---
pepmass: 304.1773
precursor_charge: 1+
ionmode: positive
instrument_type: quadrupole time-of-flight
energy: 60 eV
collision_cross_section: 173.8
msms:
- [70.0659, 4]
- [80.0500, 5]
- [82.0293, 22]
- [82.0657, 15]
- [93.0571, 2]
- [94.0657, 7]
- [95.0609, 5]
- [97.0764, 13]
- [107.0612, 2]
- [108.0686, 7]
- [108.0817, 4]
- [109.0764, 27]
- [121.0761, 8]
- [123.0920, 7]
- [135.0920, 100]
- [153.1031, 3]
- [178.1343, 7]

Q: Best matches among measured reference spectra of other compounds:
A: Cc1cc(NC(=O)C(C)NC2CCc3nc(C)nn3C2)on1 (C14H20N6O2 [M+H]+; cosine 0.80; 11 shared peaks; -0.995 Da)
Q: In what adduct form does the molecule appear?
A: [M+H]+
Q: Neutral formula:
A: C15H21N5O2
Q: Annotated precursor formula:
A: C15H22N5O2+
Q: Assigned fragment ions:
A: 178.1343 C10H16N3+; 135.0920 C8H11N2+; 123.0920 C7H11N2+; 121.0761 C7H9N2+; 109.0764 C6H9N2+; 97.0764 C5H9N2+; 82.0657 C5H8N+; 82.0293 C4H4NO+
Q: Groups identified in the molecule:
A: amide, tertiary amine, pyrazole
Q: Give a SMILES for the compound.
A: Cc1cc(NC(=O)C(C)N2CC(n3nc(C)cc3C)C2)on1
